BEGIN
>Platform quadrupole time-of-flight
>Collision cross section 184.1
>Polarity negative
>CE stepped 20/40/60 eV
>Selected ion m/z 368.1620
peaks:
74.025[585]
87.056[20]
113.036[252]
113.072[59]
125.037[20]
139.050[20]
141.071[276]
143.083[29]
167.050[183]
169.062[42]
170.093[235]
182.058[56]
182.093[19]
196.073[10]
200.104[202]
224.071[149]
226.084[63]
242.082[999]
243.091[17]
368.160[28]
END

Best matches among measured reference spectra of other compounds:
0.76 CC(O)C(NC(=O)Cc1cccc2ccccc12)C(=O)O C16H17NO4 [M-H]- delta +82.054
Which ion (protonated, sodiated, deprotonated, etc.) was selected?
[M-H]-
MolecularFormula:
C20H23N3O4
What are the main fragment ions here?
226.084 C9H12N3O4-; 224.071 C14H10NO2-; 200.104 C8H14N3O3-; 170.093 C7H12N3O2-; 167.050 C12H7O-; 141.071 C11H9-; 113.072 C5H9N2O-; 113.036 C4H5N2O2-
Deduced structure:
C(NC(=O)Cc1cccc2ccccc12)C(=O)N1CCOCC1C(=O)NC
Best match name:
N-methyl-4-{2-[2-(naphthalen-1-yl)acetamido]acetyl}morpholine-3-carboxamide
